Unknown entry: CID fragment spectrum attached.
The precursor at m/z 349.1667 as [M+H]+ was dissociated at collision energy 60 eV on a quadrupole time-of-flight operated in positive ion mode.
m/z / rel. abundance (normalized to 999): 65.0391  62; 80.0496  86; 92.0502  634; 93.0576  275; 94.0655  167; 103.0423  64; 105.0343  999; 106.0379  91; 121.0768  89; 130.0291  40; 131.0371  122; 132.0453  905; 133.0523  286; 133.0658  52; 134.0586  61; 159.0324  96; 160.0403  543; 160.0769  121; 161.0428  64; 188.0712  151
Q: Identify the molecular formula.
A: C20H20N4O2
Q: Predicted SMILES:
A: CCOc1ccc2cc(C(=O)N(CCC#N)Cc3cccnc3)[nH]c2c1
Q: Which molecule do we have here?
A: N-(2-cyanoethyl)-6-ethoxy-N-[(pyridin-3-yl)methyl]-1H-indole-2-carboxamide
